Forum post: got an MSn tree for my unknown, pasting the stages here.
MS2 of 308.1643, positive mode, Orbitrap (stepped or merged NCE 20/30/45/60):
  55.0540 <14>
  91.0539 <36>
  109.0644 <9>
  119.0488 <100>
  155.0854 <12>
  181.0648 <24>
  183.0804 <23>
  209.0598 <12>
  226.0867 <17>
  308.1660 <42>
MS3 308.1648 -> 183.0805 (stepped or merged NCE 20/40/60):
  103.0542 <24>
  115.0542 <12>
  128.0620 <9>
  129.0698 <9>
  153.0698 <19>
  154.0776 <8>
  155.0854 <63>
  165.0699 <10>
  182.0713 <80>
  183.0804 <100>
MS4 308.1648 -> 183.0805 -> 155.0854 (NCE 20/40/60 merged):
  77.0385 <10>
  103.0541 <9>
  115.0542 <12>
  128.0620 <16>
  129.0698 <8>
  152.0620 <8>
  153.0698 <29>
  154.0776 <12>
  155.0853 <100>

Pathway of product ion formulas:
C20H22NO2+ -(C7H11NO)-> C13H11O+ -(CO)-> C12H11+
- What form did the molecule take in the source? [M+H]+
- What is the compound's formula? C20H21NO2
- Structure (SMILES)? O=C(Cc1coc2ccc3ccccc3c12)NC1CCCCC1
- Structure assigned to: N-cyclohexyl-2-naphtho[2,1-b]furan-1-ylacetamide
